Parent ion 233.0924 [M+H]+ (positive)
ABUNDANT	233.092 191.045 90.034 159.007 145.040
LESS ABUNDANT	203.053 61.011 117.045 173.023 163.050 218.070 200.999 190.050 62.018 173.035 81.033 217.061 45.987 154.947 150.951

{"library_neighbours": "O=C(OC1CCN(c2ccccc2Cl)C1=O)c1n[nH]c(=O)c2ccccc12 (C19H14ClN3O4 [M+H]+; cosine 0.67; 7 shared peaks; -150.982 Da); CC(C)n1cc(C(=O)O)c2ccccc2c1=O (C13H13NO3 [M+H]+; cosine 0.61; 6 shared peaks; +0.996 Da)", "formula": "C12H12N2O3", "fragments": "218.070 C11H10N2O3+; 217.061 C11H9N2O3+; 191.045 C9H7N2O3+; 173.035 C9H5N2O2+; 163.050 C8H7N2O2+; 145.040 C8H5N2O+; 117.045 C7H5N2+", "smiles": "CC(C)n1nc(C(=O)O)c2ccccc2c1=O", "instrument": "Orbitrap ID-X, MSn scans merged into one pseudo-MS2", "collision_energy": "merged NCE 20/30/40/60"}
